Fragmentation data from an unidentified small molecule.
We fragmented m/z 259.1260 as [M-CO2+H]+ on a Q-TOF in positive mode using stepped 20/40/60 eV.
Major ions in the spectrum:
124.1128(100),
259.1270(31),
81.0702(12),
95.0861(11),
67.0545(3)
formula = C16H18N2O2S
smiles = O=C(O)C1C2CCCC2CN1Cc1nc2ccccc2s1
name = rac-(1R,3aR,6aS)-2-[(1,3-benzothiazol-2-yl)methyl]-octahydrocyclopenta[c]pyrrole-1-carboxylic acid
